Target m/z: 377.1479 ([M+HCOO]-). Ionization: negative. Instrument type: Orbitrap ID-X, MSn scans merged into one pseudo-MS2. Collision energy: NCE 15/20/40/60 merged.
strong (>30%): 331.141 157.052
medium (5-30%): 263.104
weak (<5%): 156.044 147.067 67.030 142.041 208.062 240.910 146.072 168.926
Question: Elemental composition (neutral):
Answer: C17H16N8
Question: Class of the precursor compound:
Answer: Organoheterocyclic compounds > Benzimidazoles
Question: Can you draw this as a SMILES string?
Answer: c1cc(Nc2cc(C3CC3)[nH]n2)nc(Nc2ccc3nc[nH]c3c2)n1
